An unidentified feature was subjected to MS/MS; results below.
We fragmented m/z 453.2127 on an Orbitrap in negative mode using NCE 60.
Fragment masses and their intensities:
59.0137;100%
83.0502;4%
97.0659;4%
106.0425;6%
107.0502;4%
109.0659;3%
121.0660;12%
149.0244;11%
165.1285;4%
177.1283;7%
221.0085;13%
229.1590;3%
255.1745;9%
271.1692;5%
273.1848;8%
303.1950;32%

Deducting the [M+HCOO]- adduct from the precursor gives 453.2127 - 44.9982 = 408.2145 Da.
Mass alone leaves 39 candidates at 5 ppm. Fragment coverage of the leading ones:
C22H32O7 -0.8 ppm, 100%
C18H28F4N4O2 -0.8 ppm, 100%
C19H32N6S2 +3.7 ppm, 100%
C23H28N4O3 -4.0 ppm, 100%
Candidate C22H32O7 preferred (-0.8 ppm, RDBE 7); candidates such as C19H32N6S2 achieve the same coverage only with more heteroatom kinds.
Fragment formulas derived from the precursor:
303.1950 C19H27O3-, loss of C4H6O6
273.1848 C18H25O2-, loss of C5H8O7
255.1745 C18H23O-, loss of C5H10O8
177.1283 C12H17O-, loss of C11H16O8
149.0244 C8H5O3-, loss of C15H28O6
121.0660 C8H9O-, loss of C15H24O8
59.0137 C2H3O2-, loss of C21H30O7; acetate or sugar cross-ring ion
We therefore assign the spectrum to CC(=O)OC1C(O)C2C(C)C3=CC(=O)OC3(O)CC2C2(C)CCCC(C)(CO)C12, a compound of formula C22H32O7.
Compound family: Organoheterocyclic compounds > Naphthofurans
